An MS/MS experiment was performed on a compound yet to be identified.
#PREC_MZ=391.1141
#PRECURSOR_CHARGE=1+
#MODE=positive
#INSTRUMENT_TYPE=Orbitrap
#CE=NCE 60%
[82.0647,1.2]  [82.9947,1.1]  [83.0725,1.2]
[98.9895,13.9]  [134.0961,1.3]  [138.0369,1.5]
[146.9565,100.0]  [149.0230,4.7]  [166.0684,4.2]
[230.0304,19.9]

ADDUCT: [M+H]+
NEUTRAL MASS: 390.1072
PRECURSOR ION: C19H23N2O3S2+
FRAGMENTS: 230.0304 C9H12NO2S2+; 146.9565 C4H3O2S2+
FORMULA: C19H22N2O3S2
RDBE: 10
GROUPS: amide; sulfonamide; benzene ring; piperidine; thiophene
SMILES: O=C(C1CCCCN1S(=O)(=O)c1cccs1)N1CCc2ccccc2C1
